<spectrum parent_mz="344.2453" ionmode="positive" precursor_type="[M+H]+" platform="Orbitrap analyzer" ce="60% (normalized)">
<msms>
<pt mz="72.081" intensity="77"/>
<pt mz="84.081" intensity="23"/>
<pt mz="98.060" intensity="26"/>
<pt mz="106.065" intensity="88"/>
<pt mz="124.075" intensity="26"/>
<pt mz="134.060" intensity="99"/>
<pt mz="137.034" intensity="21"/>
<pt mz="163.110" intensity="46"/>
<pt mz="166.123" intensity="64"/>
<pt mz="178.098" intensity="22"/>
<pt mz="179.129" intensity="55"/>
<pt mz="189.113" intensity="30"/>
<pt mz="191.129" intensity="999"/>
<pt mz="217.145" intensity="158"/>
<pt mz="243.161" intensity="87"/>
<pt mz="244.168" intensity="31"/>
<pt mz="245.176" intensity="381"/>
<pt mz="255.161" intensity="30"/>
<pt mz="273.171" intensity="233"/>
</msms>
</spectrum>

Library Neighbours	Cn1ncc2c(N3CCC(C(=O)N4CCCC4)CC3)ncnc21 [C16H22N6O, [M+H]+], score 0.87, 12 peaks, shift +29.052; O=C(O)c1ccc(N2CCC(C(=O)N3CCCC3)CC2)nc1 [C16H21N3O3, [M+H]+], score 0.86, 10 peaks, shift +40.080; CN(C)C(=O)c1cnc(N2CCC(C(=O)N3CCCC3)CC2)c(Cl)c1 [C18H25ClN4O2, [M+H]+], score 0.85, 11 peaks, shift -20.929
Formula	C19H29N5O
Fragments	273.171 C15H21N4O+, 245.176 C14H21N4+, 191.129 C10H15N4+
Smiles	O=C(C1CCN(c2cc(N3CCCCC3)ncn2)CC1)N1CCCC1
